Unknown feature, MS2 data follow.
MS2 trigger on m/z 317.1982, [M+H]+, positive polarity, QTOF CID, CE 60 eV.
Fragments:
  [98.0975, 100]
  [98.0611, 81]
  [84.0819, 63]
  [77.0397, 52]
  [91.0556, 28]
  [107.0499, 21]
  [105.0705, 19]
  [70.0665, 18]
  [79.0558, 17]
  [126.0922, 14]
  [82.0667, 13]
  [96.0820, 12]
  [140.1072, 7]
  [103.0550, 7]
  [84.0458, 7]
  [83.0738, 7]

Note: [M+H]+ assumed; M = 317.1982 - 1.0073 = 316.1909 Da.
Note: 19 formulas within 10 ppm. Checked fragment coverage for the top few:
C14H25FN4O3 -0.5 ppm, 98%
C17H24N4O2 +3.2 ppm, 100%
C10H21FN10O +8.0 ppm, 100%
Tie-break: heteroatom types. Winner C17H24N4O2 (+3.2 ppm, RDBE 8); runner-up C10H21FN10O needs more element kinds.
Formulas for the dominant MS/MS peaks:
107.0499 C7H7O+, loss of C10H18N4O
105.0705 C8H9+, loss of C9H16N4O2
98.0975 C6H12N+, loss of C11H13N3O2
98.0611 C5H8NO+, loss of C12H17N3O
91.0556 C7H7+, loss of C10H18N4O2
84.0819 C5H10N+, loss of C12H15N3O2
79.0558 C6H7+, loss of C11H18N4O2
77.0397 C6H5+, loss of C11H20N4O2; phenyl
70.0665 C4H8N+, loss of C13H17N3O2
Fragment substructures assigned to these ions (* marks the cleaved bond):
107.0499 *COc1ccccc1
79.0558 *c1ccccc1
77.0397 *c1ccccc1
Formula C17H24N4O2 - structure Cn1cnnc1CN1CC(COc2ccccc2)OC(C)(C)C1.
